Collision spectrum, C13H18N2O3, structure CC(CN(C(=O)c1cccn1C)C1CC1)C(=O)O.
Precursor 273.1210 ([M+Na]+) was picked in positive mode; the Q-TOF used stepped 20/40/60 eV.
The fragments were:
- over 30%: 148.074 [C7H11NNaO+]	273.122 [C13H18N2NaO3+]
- 5 to 30%: 108.045 [C6H6NO+]	148.038 [C6H7NNaO2+]
- up to 5%: 204.064	217.064
Ion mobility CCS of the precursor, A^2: 164.3
